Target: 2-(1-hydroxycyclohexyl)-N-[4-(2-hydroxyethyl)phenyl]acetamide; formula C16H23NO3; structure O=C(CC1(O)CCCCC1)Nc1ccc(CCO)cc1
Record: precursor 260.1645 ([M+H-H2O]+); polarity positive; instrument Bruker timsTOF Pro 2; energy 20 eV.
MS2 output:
#m/z | rel_int | label
260.165 | 100 | C16H22NO2+
97.101 | 63 | C7H13+
164.071 | 62 | C9H10NO2+
242.154 | 48 | C16H20NO+
120.081 | 40 | C8H10N+
218.154 | 26 | C14H20NO+
136.076 | 22 | C8H10NO+
106.065 | 16 | C7H8N+
138.092 | 10 | C8H12NO+
81.071 | 7 | C6H9+
95.086 | 7 | C7H11+
146.061 | 4 | C9H8NO+
